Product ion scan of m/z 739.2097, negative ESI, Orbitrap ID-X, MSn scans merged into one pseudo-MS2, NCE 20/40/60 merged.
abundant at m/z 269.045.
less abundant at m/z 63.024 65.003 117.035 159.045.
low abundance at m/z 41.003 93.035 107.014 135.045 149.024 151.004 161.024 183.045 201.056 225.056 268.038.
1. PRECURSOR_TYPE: [M-H]-
2. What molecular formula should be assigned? C33H40O19
3. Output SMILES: CC1OC(OC2C(Oc3cc(O)c4c(=O)cc(-c5ccc(O)cc5)oc4c3)OC(COC3OC(CO)C(O)C(O)C3O)C(O)C2O)C(O)C(O)C1O
4. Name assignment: Apigenin-7-O-(2G-rhamnosyl)gentiobioside
